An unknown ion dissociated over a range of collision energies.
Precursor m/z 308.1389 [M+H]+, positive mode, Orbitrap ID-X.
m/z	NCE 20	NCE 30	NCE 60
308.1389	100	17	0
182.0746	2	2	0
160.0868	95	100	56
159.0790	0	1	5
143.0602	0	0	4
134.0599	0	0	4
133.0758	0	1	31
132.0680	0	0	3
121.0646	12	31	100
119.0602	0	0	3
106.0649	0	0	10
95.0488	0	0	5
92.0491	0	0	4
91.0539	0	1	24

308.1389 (C18H18N3O2+) dominates at low energy and 121.0646 (C8H9O+) at high energy.
1. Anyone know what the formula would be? C18H17N3O2
2. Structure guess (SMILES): COc1cccc(CC(=O)Nc2ccc(-c3ccn[nH]3)cc2)c1
3. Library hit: 2-(3-methoxyphenyl)-N-[4-(1H-pyrazol-3-yl)phenyl]acetamide
